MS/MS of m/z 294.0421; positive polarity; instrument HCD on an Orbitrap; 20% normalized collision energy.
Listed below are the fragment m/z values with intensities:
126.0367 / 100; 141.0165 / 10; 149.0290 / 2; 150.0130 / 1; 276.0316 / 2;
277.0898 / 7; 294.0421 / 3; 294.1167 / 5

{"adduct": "[M+H-H2O]+", "formula": "C14H14FNO2S2", "smiles": "c1(F)ccc(SCC(=O)NCC(O)c2ccsc2)cc1"}
